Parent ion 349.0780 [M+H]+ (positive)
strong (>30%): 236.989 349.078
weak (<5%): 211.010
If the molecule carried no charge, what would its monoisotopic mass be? 348.0699. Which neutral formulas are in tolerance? C11H16ClF3N2O5 (+2.1 ppm), C17H17ClN2O2S (+2.3 ppm), C10H16F3N2O6P (+2.6 ppm), C13H16O11 (+4.2 ppm), C18H12N4O2S (+7.5 ppm); 115 CHNOPSFCl formulas within 10 ppm. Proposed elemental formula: C17H17ClN2O2S. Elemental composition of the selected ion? C17H18ClN2O2S+. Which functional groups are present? amide; pyridine; thiophene; aryl chloride. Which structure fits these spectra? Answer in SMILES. O=C(Nc1cccnc1-c1ccc(Cl)s1)C1CCOC1C1CC1. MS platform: Bruker timsTOF Pro 2. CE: 20 eV. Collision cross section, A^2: 178.6.
